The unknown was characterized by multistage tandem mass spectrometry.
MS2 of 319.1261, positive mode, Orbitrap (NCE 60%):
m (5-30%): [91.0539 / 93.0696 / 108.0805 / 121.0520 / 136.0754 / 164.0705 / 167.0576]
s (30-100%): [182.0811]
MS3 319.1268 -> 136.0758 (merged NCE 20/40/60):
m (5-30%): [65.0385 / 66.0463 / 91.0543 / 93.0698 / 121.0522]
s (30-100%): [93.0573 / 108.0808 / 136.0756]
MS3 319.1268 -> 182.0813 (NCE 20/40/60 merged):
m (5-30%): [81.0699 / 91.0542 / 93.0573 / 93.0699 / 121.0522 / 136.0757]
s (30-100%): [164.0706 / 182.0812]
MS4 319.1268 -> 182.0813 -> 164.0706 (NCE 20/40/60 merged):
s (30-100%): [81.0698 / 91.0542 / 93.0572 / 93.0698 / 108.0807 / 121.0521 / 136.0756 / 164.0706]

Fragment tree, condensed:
C14H18F3N2O3+ -(C6H8F3NO2)-> C8H10NO+
So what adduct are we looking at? [M+H]+. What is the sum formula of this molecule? C14H17F3N2O3. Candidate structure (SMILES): CC(C)c1ccc(C(=O)N2CCOC(C(F)(F)F)C2)c(=O)[nH]1.
